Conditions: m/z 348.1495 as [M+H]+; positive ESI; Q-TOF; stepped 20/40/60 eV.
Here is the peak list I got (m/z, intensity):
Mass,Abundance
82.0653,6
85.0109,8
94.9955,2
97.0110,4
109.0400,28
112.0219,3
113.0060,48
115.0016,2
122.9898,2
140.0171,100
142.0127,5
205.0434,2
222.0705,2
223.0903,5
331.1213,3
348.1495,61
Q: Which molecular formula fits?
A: C16H21N5O2S
Q: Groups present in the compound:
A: amide, tertiary amine, piperidine, thiophene, pyrazole
Q: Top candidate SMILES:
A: Cn1cc(C(=O)NC2CCN(Cc3cc(C(N)=O)cs3)CC2)cn1
